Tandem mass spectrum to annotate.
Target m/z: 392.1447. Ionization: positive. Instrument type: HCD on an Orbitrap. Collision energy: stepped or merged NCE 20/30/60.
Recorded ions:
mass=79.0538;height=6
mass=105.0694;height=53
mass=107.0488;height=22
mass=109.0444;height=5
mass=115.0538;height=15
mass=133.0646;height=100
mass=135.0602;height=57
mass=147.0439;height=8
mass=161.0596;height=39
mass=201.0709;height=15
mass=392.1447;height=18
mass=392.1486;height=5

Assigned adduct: [M+H-H2O]+. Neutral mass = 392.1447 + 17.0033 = 409.1480 Da.
73 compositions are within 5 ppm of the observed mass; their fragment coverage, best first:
C12H24FN9O2S2 +0.4 ppm, 100%
C14H19F4N7O3 -1.4 ppm, 100%
C24H21F2NO3 -2.4 ppm, 100%
Explained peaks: C24H21F2NO3 ties C14H19F4N7O3. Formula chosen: C24H21F2NO3 (-2.4 ppm, RDBE 14).
Explained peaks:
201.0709 C13H10FO+, loss of C11H10FNO
161.0596 C10H9O2+, loss of C14H11F2N
135.0602 C9H8F+, loss of C15H12FNO2
133.0646 C9H9O+, loss of C15H11F2NO
115.0538 C9H7+, loss of C15H13F2NO2
107.0488 C7H7O+, loss of C17H13F2NO
105.0694 C8H9+, loss of C16H11F2NO2
Portions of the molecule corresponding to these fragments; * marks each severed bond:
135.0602 *CCC(*)c1ccc(F)cc1
133.0646 *CCC(O)c1ccc(*)cc1
Can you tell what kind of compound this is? Lactams / Beta lactams
Record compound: Ezetimibe [C24H21F2NO3] O=C1C(CCC(O)c2ccc(F)cc2)C(c2ccc(O)cc2)N1c1ccc(F)cc1
